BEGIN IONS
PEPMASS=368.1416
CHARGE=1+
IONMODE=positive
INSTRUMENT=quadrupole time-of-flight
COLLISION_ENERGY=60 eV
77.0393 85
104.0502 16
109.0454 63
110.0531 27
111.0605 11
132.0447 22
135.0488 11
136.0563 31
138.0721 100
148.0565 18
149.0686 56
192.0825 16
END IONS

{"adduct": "[M+H]+", "formula": "C20H18FN3O3", "smiles": "Cc1cc(N2CC(c3nc(COc4ccccc4)no3)CC2=O)ccc1F"}
